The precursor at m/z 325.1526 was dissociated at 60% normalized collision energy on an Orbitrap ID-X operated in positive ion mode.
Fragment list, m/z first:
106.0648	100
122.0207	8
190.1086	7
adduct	[M+Na]+
neutral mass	302.1630
precursor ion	C17H22N2NaO3+
fragments	122.0207 C4H5NNaO2+; 106.0648 C7H8N+
formula	C17H22N2O3
rdbe	8
groups	amide, imide, benzene ring
smiles	CCCCCC(=O)N(CN1C(=O)CCC1=O)c1ccccc1
